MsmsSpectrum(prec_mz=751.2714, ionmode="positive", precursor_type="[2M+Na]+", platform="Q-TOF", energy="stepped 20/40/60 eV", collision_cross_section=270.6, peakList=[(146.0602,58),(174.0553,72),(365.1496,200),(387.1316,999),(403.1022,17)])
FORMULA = C21H20N2O4
SMILES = C1(c2ccccc2)CN(C(=O)CN2Cc3ccccc3C2=O)CC1C(=O)O
